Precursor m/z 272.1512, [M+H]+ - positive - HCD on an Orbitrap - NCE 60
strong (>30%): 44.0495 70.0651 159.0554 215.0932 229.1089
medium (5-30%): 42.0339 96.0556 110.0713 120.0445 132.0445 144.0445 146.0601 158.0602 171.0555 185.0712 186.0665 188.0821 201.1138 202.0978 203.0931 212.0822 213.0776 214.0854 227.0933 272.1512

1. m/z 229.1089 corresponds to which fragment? C12H13N4O+
2. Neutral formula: C14H17N5O
3. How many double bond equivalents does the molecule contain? 9
4. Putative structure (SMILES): Nc1nnc(-c2ccccc2O)cc1N1CCNCC1
5. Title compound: SMARCA-BD ligand 1 for Protac
